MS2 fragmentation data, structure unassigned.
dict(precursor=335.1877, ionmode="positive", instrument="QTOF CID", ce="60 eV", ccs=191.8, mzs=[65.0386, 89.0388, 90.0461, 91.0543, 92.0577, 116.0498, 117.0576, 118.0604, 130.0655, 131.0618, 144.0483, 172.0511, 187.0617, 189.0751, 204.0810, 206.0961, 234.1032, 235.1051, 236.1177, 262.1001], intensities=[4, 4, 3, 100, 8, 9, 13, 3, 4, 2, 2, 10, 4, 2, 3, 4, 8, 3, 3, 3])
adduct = [M+H]+
neutral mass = 334.1794
precursor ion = C20H23N4O+
fragments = 234.1032 C15H12N3+; 172.0511 C9H6N3O+; 91.0543 C7H7+
diagnostic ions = 91.0543 = benzyl/tropylium
formula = C20H22N4O
rdbe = 12
groups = amide, benzene ring, pyridine, pyrazole
smiles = CC(C)CNC(=O)c1cn(Cc2ccccc2)nc1-c1cccnc1
